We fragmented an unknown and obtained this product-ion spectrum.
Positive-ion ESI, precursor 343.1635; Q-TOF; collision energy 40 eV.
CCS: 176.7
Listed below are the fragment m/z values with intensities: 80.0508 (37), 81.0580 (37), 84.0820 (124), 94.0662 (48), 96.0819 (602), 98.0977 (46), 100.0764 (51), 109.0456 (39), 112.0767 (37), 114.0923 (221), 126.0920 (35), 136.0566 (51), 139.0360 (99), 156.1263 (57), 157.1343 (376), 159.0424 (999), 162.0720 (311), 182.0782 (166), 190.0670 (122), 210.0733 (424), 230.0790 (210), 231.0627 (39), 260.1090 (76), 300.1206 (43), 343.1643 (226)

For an [M+H]+ ion, the uncharged species has mass 343.1635 - 1.0073 = 342.1562 Da.
There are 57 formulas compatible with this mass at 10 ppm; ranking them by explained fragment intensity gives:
C17H21F3N2O2 +2.1 ppm, 92%
C15H18N8O2 +2.8 ppm, 89%
C14H28ClFN2O2S +5.3 ppm, 86%
C11H23FN4O7 +3.4 ppm, 85%
C12H27N2O7P +1.9 ppm, 83%
Preferred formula C17H21F3N2O2 -- +2.1 ppm, RDBE 7, strongest fragment support.
The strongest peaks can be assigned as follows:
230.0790 C11H11F3NO+, loss of C6H11NO
159.0424 C8H6F3+, loss of C9H16N2O2
157.1343 C8H17N2O+, loss of C9H5F3O
114.0923 C6H12NO+, loss of C11H10F3NO
96.0819 C6H10N+, loss of C11H12F3NO2
The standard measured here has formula C17H21F3N2O2 and structure CN1CCC2OCCN(C(=O)Cc3ccccc3C(F)(F)F)C2C1.
